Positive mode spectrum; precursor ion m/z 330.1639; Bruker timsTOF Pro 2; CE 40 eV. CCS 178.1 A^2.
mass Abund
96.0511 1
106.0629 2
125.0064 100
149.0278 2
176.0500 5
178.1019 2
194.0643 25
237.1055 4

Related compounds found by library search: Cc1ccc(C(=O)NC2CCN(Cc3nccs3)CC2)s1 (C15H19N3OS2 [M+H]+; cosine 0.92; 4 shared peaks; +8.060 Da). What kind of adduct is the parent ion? [M+H]+. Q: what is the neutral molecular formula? C18H23N3OS. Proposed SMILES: Cc1ccc(C(=O)NC2CCN(CCc3ccncc3)CC2)s1.
